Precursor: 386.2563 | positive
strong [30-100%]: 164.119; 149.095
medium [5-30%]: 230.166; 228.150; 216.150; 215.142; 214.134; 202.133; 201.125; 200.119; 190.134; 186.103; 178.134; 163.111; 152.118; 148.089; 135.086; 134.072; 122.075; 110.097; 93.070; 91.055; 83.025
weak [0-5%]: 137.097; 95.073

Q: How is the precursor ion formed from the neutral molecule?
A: [M+H]+
Q: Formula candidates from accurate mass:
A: C18H32FN5O3 (+0.3 ppm), C21H31N5O2 (+3.2 ppm), C15H36ClN5O4 (+8.9 ppm); 30 CHNOPSFCl formulas within 10 ppm
Q: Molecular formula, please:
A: C21H31N5O2
Q: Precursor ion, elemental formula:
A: C21H32N5O2+
Q: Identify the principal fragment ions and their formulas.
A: 216.150 C13H18N3+, 178.134 C10H16N3+, 164.119 C9H14N3+, 149.095 C10H13O+, 134.072 C7H8N3+
Q: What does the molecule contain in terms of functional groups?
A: piperidine, pyrimidine
Q: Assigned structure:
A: Cc1noc(C2CCCOC2C2CCN(c3nccc(C(C)(C)C)n3)CC2)n1
Q: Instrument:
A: Bruker timsTOF Pro 2
Q: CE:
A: 60 eV
